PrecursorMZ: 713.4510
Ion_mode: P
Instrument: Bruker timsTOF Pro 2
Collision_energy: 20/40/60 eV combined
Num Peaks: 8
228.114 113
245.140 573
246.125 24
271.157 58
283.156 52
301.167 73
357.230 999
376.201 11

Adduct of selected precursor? [2M+H]+
What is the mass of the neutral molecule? 356.2212
Assigned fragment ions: 357.230 C20H29N4O2+; 245.140 C13H17N4O+; 228.114 C13H14N3O+
What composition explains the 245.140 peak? C13H17N4O+
Elemental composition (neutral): C20H28N4O2
Give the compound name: N-(2,2-dimethyloxan-4-yl)-5-methyl-1-[2-(propan-2-yl)phenyl]-1H-1,2,4-triazole-3-carboxamide
Annotation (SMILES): Cc1nc(C(=O)NC2CCOC(C)(C)C2)nn1-c1ccccc1C(C)C
